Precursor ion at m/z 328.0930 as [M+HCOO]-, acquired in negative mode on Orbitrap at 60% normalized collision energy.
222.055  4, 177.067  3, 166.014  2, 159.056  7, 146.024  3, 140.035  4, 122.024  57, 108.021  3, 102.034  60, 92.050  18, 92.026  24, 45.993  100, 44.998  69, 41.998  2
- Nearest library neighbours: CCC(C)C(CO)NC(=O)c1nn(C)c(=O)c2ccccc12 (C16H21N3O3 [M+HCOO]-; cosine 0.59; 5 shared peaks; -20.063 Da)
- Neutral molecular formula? C15H13N3O3
- Which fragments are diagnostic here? 41.998 = cyanate
- Proposed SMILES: C1(=O)c2ccccc2NC(c2ccc([N+](=O)[O-])cc2)N1C
